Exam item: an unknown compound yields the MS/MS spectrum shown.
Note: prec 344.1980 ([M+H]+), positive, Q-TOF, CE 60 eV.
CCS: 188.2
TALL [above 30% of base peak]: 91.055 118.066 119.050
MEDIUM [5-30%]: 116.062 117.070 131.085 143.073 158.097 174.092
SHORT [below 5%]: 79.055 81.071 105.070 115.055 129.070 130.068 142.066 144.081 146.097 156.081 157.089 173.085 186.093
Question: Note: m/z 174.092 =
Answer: C11H12NO+
Question: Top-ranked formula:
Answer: C19H25N3O3
Question: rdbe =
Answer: 9
Question: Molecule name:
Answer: 1-(4-hydroxycyclohexyl)-3-{2-[2-(4-methylphenyl)-1,3-oxazol-4-yl]ethyl}urea
Question: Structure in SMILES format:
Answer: Cc1ccc(-c2nc(CCNC(=O)NC3CCC(O)CC3)co2)cc1
